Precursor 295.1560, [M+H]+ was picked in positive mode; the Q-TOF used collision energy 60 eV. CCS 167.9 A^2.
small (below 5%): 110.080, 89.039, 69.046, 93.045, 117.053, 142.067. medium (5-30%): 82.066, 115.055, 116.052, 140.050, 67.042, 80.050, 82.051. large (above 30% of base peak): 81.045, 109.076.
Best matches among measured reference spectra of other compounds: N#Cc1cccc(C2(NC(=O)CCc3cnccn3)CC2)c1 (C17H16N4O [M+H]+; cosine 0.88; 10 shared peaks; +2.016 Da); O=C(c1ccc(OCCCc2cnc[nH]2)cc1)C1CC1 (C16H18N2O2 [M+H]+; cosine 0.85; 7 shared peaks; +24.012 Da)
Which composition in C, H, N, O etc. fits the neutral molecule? C17H18N4O
Which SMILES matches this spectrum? CC(Cc1cnc[nH]1)C(=O)NC1(c2cccc(C#N)c2)CC1
Name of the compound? N-[1-(3-cyanophenyl)cyclopropyl]-3-(1H-imidazol-5-yl)-2-methylpropanamide
